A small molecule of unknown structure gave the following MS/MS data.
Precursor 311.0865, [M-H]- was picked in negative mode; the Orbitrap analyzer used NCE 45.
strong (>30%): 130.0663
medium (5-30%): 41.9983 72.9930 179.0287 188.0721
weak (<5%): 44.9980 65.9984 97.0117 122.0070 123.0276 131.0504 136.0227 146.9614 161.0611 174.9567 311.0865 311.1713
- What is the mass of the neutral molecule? 312.0932
- Deduce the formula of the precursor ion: C17H15N2O2S-
- Which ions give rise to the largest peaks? 179.0287 C8H7N2OS-; 131.0504 C9H7O-; 130.0663 C9H8N-; 41.9983 CNO-
- What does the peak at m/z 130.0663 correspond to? C9H8N-
- For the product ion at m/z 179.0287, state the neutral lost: C9H8O
- What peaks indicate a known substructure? 41.9983 = cyanate
- Assigned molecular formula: C17H16N2O2S
- IHD? 11
- Key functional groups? amide; benzene ring; thiophene
- Compound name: 2-(4-METHYLPHENYL)-N-[3-(5-METHYLTHIOPHEN-2-YL)-1,2-OXAZOL-5-YL]ACETAMIDE
- What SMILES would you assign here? Cc1ccc(CC(=O)Nc2cc(-c3ccc(C)s3)no2)cc1
